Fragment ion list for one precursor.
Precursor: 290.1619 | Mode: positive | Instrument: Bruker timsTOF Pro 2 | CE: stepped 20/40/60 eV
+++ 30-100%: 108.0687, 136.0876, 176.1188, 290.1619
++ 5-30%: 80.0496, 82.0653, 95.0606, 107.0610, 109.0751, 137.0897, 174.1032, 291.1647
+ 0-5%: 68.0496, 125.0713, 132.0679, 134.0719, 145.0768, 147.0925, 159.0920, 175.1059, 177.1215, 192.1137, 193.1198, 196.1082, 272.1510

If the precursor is [M+H]+, then M = 290.1619 - 1.0073 = 289.1546 Da.
Of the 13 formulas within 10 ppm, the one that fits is C14H19N5O2 (+2.6 ppm, RDBE 8).
Observed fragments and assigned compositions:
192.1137 C10H14N3O+, loss of C4H6N2O
176.1188 C10H14N3+, loss of C4H6N2O2
174.1032 C10H12N3+, loss of C4H8N2O2
136.0876 C7H10N3+, loss of C7H10N2O2
108.0687 C6H8N2+, loss of C8H12N3O2
107.0610 C6H7N2+, loss of C8H13N3O2
95.0606 C5H7N2+, loss of C9H13N3O2
82.0653 C5H8N+, loss of C9H12N4O2
80.0496 C5H6N+, loss of C9H14N4O2
Likely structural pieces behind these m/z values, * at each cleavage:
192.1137 *C1CN(Cc2ncc(C)cn2)CC1O
176.1188 *C1CN(Cc2ncc(C)cn2)CC1*
174.1032 *C1CN(Cc2ncc(C)cn2)CC1*
108.0687 *Cc1ncc(C)cn1
All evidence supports C14H19N5O2 with the connectivity Cc1cnc(CN2CC(O)C(Oc3cnn(C)c3)C2)nc1.
